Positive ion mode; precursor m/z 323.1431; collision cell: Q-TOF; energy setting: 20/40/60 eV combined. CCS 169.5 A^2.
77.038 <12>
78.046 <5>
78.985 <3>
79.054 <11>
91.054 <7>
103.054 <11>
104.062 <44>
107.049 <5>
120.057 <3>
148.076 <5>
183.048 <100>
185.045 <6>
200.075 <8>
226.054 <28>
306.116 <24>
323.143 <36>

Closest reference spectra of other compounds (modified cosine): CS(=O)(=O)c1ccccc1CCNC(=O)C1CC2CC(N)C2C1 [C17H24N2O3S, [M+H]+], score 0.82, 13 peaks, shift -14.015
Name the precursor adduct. [M+H]+
Possible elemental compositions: C16H22N2O3S (+2.2 ppm), C13H20F6O2 (-2.9 ppm), C11H23ClN6OS (+4.9 ppm), C17H23O4P (+7.5 ppm); 45 CHNOPSFCl formulas within 10 ppm
Elemental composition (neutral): C16H22N2O3S
Formula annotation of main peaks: 226.054 C10H12NO3S+, 183.048 C9H11O2S+, 104.062 C8H8+
Do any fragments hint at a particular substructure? 91.054 = benzyl/tropylium; 77.038 = phenyl
Suggested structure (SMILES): CS(=O)(=O)c1ccccc1CCNC(=O)C1CC(N)C2CC12
